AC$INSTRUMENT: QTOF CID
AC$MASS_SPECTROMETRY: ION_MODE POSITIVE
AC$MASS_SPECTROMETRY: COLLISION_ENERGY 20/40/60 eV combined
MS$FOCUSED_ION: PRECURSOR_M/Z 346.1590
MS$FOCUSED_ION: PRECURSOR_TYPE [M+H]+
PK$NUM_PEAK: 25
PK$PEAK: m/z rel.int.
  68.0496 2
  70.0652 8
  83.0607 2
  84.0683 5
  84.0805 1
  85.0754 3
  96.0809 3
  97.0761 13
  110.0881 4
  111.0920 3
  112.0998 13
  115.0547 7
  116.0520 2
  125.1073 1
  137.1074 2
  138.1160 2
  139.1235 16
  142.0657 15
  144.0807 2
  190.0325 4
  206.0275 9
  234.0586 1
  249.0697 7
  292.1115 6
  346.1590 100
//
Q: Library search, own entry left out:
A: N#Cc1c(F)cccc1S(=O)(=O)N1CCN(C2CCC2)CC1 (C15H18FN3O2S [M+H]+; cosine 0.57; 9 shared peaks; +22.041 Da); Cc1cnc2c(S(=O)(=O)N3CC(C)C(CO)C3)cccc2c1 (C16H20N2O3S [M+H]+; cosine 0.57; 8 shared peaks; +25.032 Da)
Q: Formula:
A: C18H23N3O2S
Q: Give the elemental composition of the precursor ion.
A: C18H24N3O2S+
Q: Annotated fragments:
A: 206.0275 C10H8NO2S+, 142.0657 C10H8N+, 139.1235 C8H15N2+, 112.0998 C6H12N2+, 97.0761 C5H9N2+
Q: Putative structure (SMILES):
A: Cc1ccnc2c(S(=O)(=O)N3CCN(C4CCC4)CC3)cccc12
